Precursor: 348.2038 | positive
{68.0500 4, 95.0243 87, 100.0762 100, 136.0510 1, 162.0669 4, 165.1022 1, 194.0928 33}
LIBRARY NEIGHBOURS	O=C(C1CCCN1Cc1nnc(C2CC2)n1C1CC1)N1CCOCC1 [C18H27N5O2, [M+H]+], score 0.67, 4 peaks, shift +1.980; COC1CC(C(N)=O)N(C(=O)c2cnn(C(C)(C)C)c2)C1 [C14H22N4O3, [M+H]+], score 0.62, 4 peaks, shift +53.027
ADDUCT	[M+H]+
FORMULA	C17H25N5O3
FRAGMENTS	194.0928 C9H12N3O2+, 162.0669 C8H8N3O+, 100.0762 C5H10NO+, 95.0243 C4H3N2O+, 68.0500 C4H6N+
RDBE	8
SMILES	CCC(CC)n1nccc1C(=O)N1CC(OC)CC1c1nc(C)no1
INSTRUMENT	Bruker timsTOF Pro 2
COLLISION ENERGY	40 eV
CCS	179.6
